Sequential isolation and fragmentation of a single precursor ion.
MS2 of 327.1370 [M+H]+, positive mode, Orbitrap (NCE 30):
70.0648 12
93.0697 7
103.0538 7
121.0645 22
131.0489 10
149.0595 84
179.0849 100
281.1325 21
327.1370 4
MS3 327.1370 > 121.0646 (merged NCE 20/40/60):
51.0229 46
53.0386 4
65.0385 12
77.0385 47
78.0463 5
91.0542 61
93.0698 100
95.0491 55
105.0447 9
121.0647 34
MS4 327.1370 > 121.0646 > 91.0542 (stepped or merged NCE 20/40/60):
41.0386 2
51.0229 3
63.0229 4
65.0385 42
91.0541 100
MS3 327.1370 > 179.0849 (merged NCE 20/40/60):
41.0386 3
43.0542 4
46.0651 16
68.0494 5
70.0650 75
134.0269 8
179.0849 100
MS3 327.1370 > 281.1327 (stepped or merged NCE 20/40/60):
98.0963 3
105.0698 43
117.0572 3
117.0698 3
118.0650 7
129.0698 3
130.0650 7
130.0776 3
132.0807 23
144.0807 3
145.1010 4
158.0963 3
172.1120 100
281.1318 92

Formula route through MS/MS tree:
C15H23N2O4S+ -(C7H14N2O3S)-> C8H9O+ -(CH2O)-> C7H7+
C15H23N2O4S+ -(C9H8O2)-> C6H15N2O2S+
C15H23N2O4S+ -(CH2O2)-> C14H21N2O2S+
{"formula": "C15H22N2O4S", "smiles": "N(CC)S(=O)(=O)C1CCN(C(C(=O)O)c2ccccc2C)C1"}
